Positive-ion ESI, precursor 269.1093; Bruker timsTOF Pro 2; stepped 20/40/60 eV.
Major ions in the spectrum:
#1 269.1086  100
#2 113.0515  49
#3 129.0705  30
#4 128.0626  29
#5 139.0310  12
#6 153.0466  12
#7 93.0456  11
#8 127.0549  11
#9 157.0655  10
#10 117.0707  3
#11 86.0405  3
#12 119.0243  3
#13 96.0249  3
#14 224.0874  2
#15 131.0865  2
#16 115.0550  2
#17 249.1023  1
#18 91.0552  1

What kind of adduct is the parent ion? [M+H]+. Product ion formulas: 157.0655 C11H9O+, 153.0466 C7H6FN2O+, 139.0310 C6H4FN2O+, 113.0515 C5H6FN2+. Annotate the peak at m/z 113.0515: C5H6FN2+. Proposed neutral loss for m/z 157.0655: C5H5FN2. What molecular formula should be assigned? C16H13FN2O. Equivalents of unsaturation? 11. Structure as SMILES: O=C(Nc1ccc(F)nc1)C1C2Cc3ccccc3C21.
